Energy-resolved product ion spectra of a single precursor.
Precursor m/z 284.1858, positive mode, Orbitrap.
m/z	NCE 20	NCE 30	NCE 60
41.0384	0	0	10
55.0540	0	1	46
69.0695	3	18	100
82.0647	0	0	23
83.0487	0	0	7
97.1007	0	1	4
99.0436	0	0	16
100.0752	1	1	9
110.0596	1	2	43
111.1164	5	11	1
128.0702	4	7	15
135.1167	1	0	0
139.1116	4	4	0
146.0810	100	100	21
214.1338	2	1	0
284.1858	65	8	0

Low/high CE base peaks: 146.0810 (C6H12NO3+) / 69.0695 (C5H9+).
{"adduct": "[M+H]+", "fragments": "146.0810 C6H12NO3+; 128.0702 C6H10NO2+; 111.1164 C8H15+; 110.0596 C6H8NO+; 99.0436 C5H7O2+; 82.0647 C5H8N+; 69.0695 C5H9+; 55.0540 C4H7+", "formula": "C15H25NO4", "name": "1-(2-cycloheptylacetyl)-4-hydroxypiperidine-4-carboxylic acid", "smiles": "O=C(CC1CCCCCC1)N1CCC(O)(C(=O)O)CC1"}
